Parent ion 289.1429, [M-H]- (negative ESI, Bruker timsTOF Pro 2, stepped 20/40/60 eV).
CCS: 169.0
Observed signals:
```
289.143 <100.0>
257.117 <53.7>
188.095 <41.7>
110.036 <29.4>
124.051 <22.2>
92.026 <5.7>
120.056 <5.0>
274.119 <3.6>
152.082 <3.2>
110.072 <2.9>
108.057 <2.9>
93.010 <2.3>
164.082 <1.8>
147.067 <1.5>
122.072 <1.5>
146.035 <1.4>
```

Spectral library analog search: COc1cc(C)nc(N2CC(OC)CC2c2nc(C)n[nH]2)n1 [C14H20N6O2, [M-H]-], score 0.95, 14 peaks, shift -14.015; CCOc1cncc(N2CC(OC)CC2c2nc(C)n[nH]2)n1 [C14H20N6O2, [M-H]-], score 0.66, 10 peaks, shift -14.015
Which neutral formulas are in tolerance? C12H22F4O3 (-1.1 ppm), C12H23ClN4O2 (-2.7 ppm), C13H18N6O2 (+3.6 ppm); 21 CHNOPSFCl formulas within 10 ppm
Chemical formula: C13H18N6O2
What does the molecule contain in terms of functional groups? methoxy, pyrrolidine, pyrimidine
Can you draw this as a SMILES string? COc1ccnc(N2CC(OC)CC2c2nc(C)n[nH]2)n1
Name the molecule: 4-methoxy-2-[(2S,4R)-4-methoxy-2-(3-methyl-1H-1,2,4-triazol-5-yl)pyrrolidin-1-yl]pyrimidine
